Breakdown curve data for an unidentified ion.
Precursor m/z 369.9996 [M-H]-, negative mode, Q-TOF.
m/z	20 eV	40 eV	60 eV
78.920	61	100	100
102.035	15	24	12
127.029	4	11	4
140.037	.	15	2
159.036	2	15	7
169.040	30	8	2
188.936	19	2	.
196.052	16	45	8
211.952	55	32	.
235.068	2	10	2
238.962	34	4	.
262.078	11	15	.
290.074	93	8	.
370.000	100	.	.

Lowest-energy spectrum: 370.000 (C17H10BrFN3O-) on top. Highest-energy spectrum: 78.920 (Br-) on top.
formula	C17H11BrFN3O
smiles	N#Cc1ccc(-c2cnc(CNc3ccc(F)c(Br)c3)o2)cc1
